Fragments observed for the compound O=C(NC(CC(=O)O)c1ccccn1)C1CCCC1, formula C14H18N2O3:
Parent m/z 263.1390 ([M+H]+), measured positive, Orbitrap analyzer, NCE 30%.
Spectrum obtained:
# STRONG [>30%]
69.0700, 132.0445, 150.0550, 167.0816
# MEDIUM [5-30%]
97.0650, 107.0605, 149.0710, 199.1228, 245.1282
# WEAK [<5%]
41.0388, 106.0653, 263.1387
